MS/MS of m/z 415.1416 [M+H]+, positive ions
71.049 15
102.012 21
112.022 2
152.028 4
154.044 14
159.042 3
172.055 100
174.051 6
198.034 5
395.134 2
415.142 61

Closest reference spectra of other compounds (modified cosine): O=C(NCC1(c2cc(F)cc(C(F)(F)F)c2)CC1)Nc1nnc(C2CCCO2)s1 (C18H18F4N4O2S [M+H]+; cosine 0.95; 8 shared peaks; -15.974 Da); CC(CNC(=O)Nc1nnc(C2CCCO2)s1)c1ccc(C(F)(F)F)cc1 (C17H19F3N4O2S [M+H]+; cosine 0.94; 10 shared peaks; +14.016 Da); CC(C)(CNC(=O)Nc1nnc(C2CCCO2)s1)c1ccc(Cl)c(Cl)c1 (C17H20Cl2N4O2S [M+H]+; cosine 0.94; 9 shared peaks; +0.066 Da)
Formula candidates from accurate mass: C18H21F3N4O2S (+1.4 ppm), C15H25ClF6N2S (+2.9 ppm), C10H20ClF5N8O2 (+6.1 ppm), C15H23Cl2F3N6 (+7.2 ppm); 186 CHNOPSFCl formulas within 10 ppm
What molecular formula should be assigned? C18H21F3N4O2S
Structural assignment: c1(C(C)(C)CNC(=O)Nc2nnc(C3CCCO3)s2)ccc(C(F)(F)F)cc1
MS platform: Bruker timsTOF Pro 2
Collision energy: 20/40/60 eV combined
CCS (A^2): 186.0
